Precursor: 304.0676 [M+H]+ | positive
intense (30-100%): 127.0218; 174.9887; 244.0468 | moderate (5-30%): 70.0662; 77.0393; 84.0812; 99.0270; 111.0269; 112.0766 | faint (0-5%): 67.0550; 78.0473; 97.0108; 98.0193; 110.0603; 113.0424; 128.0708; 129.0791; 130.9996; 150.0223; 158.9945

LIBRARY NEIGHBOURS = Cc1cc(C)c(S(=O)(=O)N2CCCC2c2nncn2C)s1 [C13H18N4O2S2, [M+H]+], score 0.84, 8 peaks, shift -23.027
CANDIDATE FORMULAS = C12H17NO4S2 (+1.4 ppm), C13H16ClFNO2P (+4.0 ppm), C8H16F2N3O3PS (-4.9 ppm), C15H8F3N3O (-5.4 ppm), C8H17NO9S (-6.9 ppm); 53 CHNOPSFCl formulas within 10 ppm
FORMULA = C12H17NO4S2
FRAGMENTS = 244.0468 C10H14NO2S2+; 174.9887 C6H7O2S2+; 111.0269 C6H7S+; 99.0270 C5H7S+; 70.0662 C4H8N+
SMILES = Cc1cc(C)c(S(=O)(=O)N(CCC(=O)O)C2CC2)s1
INSTRUMENT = Bruker timsTOF Pro 2
COLLISION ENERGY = stepped 20/40/60 eV
CCS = 158.5
